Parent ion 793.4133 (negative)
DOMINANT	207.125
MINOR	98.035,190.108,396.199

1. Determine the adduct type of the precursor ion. [2M-H]-
2. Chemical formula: C21H27N5O3
3. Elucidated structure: c12cc(CNC(=O)N3CCC(C4CC4)C3c3n[nH]c(=O)n3C)ccc1CCOC2
4. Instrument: Bruker timsTOF Pro 2
5. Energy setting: 60 eV
6. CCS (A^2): 269.1
